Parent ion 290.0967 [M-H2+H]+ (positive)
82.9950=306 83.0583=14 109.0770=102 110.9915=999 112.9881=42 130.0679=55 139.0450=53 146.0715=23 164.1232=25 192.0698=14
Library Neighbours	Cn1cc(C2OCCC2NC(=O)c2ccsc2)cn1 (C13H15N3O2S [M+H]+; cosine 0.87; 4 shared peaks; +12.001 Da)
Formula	C14H17N3O2S
Fragments	139.0450 C7H9NS+; 110.9915 C5H3OS+; 109.0770 C6H9N2+; 82.9950 C4H3S+
Smiles	Cc1c(C2OCCC2NC(=O)c2ccsc2)cnn1C
Instrument	Bruker timsTOF Pro 2
Collision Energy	60 eV
Ccs	164.2
